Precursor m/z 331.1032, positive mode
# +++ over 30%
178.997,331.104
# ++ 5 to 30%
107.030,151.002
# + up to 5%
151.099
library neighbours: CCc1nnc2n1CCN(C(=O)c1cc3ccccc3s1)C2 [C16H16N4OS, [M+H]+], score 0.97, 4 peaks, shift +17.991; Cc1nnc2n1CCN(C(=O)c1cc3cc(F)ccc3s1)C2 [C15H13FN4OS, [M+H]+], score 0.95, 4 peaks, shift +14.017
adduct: [M+H]+
formula: C16H15FN4OS
fragments: 178.997 C9H4FOS+, 151.002 C8H4FS+
groups: amide, benzene ring, thiophene, aryl fluoride
smiles: C1CN(C(=O)c2cc3cc(F)ccc3s2)Cc2nnc(CC)n21
instrument: Bruker timsTOF Pro 2
collision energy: stepped 20/40/60 eV
ccs: 181.0
